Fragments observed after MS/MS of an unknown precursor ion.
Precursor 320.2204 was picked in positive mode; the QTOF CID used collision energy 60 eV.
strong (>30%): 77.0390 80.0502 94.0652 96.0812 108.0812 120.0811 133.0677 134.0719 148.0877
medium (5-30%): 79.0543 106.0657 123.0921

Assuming [M+H]+, subtracting the adduct gives 320.2204 - 1.0073 = 319.2131 Da for the neutral.
14 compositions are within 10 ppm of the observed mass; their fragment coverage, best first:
C15H25N7O +3.3 ppm, 88%
C19H29NO3 -5.1 ppm, 84%
C20H27F2N +6.2 ppm, 60%
C12H29N7OS -7.2 ppm, 59%
C12H26FN7O2 -0.2 ppm, 47%
Going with C15H25N7O here - most fragments fit it, +3.3 ppm off, RDBE 7.
Interpretation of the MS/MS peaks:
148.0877 C8H10N3+, loss of C7H16N4O
134.0719 C7H8N3+, loss of C8H18N4O
96.0812 C6H10N+, loss of C9H16N6O
94.0652 C6H8N+, loss of C9H18N6O
80.0502 C5H6N+, loss of C10H20N6O
79.0543 C6H7+, loss of C9H19N7O
77.0390 C6H5+, loss of C9H21N7O
Matched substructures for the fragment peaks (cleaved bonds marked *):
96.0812 *CN1CCCCC1*
94.0652 *CN1CCCCC1*
80.0502 *C1CCCCN1*
So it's CC(C)n1ncnc1CN1CCCCC1c1nc(COC)n[nH]1, which fits C15H25N7O.
